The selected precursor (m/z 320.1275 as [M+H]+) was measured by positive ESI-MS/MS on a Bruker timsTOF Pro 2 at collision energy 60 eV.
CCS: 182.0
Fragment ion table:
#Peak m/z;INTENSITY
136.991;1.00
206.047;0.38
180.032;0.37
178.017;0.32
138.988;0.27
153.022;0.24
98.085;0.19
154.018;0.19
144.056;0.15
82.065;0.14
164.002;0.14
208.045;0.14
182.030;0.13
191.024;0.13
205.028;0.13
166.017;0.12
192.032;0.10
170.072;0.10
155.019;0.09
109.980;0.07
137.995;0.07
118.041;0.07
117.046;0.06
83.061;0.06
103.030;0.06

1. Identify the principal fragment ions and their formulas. 180.032 C8H7ClN3+, 178.017 C8H5ClN3+, 154.018 C6H5ClN3+, 153.022 C7H6ClN2+, 144.056 C8H6N3+, 136.991 C6H2ClN2+, 98.085 C5H10N2+, 82.065 C5H8N+
2. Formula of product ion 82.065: C5H8N+
3. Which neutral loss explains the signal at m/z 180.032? C7H12N2O
4. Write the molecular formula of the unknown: C15H18ClN5O
5. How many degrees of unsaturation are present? 9
6. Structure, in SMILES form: C=CCNC(=O)CN1CCN(c2ncc(C#N)cc2Cl)CC1
7. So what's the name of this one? 2-[4-(3-chloro-5-cyanopyridin-2-yl)piperazin-1-yl]-N-(prop-2-en-1-yl)acetamide
